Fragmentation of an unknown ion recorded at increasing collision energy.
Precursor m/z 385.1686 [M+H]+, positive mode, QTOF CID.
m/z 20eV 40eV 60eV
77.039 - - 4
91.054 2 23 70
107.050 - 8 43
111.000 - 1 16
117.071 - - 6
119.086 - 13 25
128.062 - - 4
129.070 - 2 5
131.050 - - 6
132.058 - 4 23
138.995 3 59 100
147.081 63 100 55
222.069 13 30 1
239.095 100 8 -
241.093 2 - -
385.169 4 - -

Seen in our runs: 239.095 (C12H16ClN2O+) tops the low-energy scan, 138.995 (C7H4ClO+) tops the high-energy scan.
{"fragments": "239.095 C12H16ClN2O+; 222.069 C12H13ClNO+; 147.081 C10H11O+; 138.995 C7H4ClO+; 119.086 C9H11+; 111.000 C6H4Cl+; 107.050 C7H7O+; 91.054 C7H7+", "formula": "C22H25ClN2O2", "smiles": "O=C(c1ccccc1Cl)N1CCC(NC2CCCOc3ccccc32)CC1"}
